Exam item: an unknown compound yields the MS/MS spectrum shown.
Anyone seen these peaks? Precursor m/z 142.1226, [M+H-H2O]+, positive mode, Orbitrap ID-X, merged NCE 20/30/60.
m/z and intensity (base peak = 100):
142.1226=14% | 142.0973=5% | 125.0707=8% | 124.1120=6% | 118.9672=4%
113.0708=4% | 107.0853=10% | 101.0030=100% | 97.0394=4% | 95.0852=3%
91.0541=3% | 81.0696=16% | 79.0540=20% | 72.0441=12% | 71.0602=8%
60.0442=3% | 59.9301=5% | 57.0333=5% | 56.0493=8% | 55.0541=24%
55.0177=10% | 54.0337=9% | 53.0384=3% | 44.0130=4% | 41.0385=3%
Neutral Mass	159.1259
Formula	C8H17NO2
Smiles	NCCCCCCCC(=O)O
Name	8-Aminooctanoic acid
